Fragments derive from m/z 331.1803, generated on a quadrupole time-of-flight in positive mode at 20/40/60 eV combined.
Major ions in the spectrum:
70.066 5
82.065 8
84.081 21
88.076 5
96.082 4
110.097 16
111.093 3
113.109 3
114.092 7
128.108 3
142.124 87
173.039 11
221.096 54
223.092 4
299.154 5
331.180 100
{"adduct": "[M+H]+", "formula": "C14H26N4O3S", "smiles": "COCCN1CCCC(NS(=O)(=O)c2c(C)nn(C)c2C)C1"}
